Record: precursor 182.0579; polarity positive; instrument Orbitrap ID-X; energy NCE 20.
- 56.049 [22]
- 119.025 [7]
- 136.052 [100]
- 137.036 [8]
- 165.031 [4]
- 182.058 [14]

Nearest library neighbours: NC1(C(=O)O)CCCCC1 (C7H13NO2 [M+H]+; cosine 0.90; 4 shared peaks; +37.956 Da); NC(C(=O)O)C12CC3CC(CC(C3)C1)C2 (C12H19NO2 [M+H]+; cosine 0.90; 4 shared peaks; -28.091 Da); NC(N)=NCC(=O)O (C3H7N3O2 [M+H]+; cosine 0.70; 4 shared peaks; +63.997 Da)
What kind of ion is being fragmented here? [M+H]+
Mass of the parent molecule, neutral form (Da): 181.0504
Which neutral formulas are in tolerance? C6H12ClNO3 (+0.3 ppm), C5H12NO4P (+1.3 ppm), C5H4FN7 (-3.3 ppm), C7H7F4N (-4.6 ppm)
Composition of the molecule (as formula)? C5H12NO4P
Peak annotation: 137.036 C4H10O3P+, 136.052 C4H11NO2P+, 56.049 C3H6N+
What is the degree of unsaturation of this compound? 1
So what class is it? Carboxylic acids and derivatives / Amino acids, peptides, and analogues
From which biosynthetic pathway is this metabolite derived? Amino acids and Peptides / Small peptides
Name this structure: Phosphinothricin
Suggested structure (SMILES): CP(=O)(O)CCC(N)C(=O)O
Note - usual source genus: Streptomyces
